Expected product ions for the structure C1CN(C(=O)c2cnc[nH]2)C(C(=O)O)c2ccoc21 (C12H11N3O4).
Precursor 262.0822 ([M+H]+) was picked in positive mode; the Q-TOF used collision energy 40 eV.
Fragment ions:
77.039 (0.067) C6H5+
79.055 (0.030) C6H7+
94.066 (0.050) C6H8N+
95.025 (1.000) C4H3N2O+
105.034 (0.067) C7H5O+
122.061 (0.285) C7H8NO+
123.045 (0.041) C7H7O2+
139.040 (0.037) C7H7O3+
